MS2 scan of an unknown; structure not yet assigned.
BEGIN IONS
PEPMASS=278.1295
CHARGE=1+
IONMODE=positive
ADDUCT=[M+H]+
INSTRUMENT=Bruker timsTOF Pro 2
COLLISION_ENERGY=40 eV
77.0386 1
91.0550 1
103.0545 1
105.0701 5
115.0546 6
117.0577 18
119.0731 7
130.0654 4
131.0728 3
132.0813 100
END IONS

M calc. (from [M+H]+): 278.1295 - 1.0073 = 277.1222 Da
Of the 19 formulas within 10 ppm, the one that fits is C17H15N3O (+2.6 ppm, RDBE 12).
Peak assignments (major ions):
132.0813 C9H10N+, loss of C8H6N2O
119.0731 C8H9N+, loss of C9H7N2O
117.0577 C8H7N+, loss of C9H9N2O
115.0546 C9H7+, loss of C8H9N3O
105.0701 C8H9+, loss of C9H7N3O
Substructures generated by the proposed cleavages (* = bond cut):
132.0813 *CN1CCc2ccccc21
119.0731 *N1CCc2ccccc21
117.0577 *N1CCc2ccccc21
105.0701 *CCc1ccccc1*
Pretty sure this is N#Cc1cccc(NC(=O)CN2CCc3ccccc32)c1 - formula checks out as C17H15N3O.
